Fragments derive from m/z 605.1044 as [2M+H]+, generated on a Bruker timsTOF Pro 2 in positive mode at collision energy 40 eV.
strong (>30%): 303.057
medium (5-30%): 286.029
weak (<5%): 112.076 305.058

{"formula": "C12H15ClN2O3S", "fragments": "303.057 C12H16ClN2O3S+, 112.076 C6H10NO+", "rdbe": "6", "smiles": "CC1NC(=O)CCC1NS(=O)(=O)c1ccccc1Cl"}
